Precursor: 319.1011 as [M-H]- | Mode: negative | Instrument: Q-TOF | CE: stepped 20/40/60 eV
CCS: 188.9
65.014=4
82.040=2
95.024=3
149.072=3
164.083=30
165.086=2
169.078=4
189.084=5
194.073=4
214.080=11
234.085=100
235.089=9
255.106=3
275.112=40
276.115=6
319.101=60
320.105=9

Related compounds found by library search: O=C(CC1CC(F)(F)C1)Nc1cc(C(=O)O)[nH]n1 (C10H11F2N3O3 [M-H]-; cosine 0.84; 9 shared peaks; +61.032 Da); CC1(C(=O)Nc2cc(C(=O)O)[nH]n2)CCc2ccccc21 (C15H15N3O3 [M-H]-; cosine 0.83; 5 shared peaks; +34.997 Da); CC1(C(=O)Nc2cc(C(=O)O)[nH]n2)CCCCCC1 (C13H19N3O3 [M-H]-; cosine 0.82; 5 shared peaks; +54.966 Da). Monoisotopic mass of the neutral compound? 320.1096. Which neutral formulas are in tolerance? C7H16ClF3N8O (-1.2 ppm), C12H15F3N4O3 (-3.9 ppm), C8H19F3N6S2 (+6.0 ppm), C9H17ClN8O3 (-8.9 ppm), C10H20F3N2O4P (-9.1 ppm); 60 CHNOPSFCl formulas within 10 ppm. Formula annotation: C12H15F3N4O3. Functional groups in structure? carboxylic acid; amide; tertiary amine; piperidine; pyrazole; trifluoromethyl. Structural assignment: O=C(O)c1cc(NC(=O)C2CCCN(CC(F)(F)F)C2)n[nH]1.
